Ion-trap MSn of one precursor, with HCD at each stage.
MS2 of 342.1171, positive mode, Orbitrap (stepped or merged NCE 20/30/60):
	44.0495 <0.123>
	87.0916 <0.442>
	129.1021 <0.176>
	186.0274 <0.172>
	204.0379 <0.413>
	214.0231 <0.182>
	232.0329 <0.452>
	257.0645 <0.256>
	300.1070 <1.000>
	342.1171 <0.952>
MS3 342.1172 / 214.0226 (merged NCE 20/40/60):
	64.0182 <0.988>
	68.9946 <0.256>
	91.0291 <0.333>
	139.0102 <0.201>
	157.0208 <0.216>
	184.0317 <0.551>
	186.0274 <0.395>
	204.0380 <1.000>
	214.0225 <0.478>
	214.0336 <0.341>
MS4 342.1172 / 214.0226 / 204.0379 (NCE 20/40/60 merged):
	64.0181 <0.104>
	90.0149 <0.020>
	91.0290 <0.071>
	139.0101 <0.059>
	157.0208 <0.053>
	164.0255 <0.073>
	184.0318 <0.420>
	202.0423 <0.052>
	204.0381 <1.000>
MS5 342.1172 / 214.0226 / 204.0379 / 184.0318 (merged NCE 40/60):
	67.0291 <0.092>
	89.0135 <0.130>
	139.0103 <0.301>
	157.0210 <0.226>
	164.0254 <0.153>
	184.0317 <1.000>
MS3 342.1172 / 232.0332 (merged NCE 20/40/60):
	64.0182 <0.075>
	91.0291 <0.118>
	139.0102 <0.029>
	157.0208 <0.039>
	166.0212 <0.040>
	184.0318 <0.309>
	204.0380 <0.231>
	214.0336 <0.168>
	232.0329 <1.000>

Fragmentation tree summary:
C14H15F3N5O2+, minus C6H12N2O gives C8H3F3N3O+
State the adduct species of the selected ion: [M+H]+
Assigned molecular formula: C14H14F3N5O2
Elucidated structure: FC(F)(F)c1nc2c(C(=O)N3CCN(C(C)=O)CC3)cncc2[nH]1
